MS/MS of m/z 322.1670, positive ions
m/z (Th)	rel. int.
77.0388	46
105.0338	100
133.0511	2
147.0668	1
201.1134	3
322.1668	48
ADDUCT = [M+H]+
FORMULA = C18H19N5O
PRECURSOR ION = C18H20N5O+
GROUPS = amide, nitrile, benzene ring, piperidine
SMILES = C1(CNC(=O)c2ccccc2)CCCN(c2nccnc2C#N)C1
INSTRUMENT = Bruker timsTOF Pro 2
COLLISION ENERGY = stepped 20/40/60 eV
CCS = 177.5
